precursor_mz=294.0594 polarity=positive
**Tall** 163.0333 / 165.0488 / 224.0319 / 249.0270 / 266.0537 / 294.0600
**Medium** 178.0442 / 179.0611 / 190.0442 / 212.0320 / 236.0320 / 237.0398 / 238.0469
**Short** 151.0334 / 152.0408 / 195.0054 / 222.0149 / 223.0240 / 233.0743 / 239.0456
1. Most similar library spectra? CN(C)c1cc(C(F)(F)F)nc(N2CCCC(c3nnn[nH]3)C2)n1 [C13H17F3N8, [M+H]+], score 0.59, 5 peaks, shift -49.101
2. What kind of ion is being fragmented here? [M+H]+
3. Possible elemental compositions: C10H11N7S2 (+1.3 ppm), C14H10ClF2N3 (-3.4 ppm), C11H10F3NO5 (+3.5 ppm), C9H15N3O4S2 (+5.9 ppm), C7H17Cl2N3O5 (-8.2 ppm); 50 CHNOPSFCl formulas within 10 ppm
4. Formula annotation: C10H11N7S2
5. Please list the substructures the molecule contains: thioether, thiophene, pyrimidine
6. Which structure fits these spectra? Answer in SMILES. Cc1sc2nc(SCc3nnn[nH]3)nc(N)c2c1C
7. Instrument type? Bruker timsTOF Pro 2
8. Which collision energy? 20 eV
9. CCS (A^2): 163.0
